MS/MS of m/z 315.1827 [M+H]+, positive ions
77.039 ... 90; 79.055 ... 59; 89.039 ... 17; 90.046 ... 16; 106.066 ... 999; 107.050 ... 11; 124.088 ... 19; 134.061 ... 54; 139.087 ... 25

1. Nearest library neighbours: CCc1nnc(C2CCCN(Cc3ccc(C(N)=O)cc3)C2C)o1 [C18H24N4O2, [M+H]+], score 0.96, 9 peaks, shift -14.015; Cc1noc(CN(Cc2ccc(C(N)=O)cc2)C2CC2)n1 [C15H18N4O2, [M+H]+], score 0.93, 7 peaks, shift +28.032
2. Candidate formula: C17H22N4O2
3. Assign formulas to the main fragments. 134.061 C8H8NO+; 106.066 C7H8N+; 79.055 C6H7+; 77.039 C6H5+
4. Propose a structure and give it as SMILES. Cc1nnc(C2CCCN(Cc3ccc(C(N)=O)cc3)C2C)o1
5. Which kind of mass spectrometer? Bruker timsTOF Pro 2
6. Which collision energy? 60 eV
7. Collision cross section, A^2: 182.1
